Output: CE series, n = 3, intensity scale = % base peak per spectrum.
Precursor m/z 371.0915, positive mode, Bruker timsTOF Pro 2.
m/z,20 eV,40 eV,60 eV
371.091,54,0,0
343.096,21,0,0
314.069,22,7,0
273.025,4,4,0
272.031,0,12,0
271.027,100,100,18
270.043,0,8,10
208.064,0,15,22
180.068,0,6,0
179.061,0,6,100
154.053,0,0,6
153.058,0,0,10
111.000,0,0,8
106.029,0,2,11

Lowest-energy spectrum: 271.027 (C14H8ClN2O2+) on top. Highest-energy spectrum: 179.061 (C12H7N2+) on top.
ADDUCT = [M+H]+
FORMULA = C18H15ClN4O3
SMILES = C1CN(C(=O)c2cc(-c3ccco3)n(-c3cccc(Cl)c3)n2)CC(=O)N1
